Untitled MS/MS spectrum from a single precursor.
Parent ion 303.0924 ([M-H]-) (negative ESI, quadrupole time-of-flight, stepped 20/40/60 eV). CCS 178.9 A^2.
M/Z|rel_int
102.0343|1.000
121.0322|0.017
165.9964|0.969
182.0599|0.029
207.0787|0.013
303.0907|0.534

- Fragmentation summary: 165.9964 C7H4NO2S-, 102.0343 C7H4N-
- Which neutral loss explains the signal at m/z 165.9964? C7H11N3
- Molecular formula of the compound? C14H16N4O2S
- Rings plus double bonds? 9
- Give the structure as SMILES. CC(C)CN(c1cn[nH]c1)S(=O)(=O)c1cccc(C#N)c1
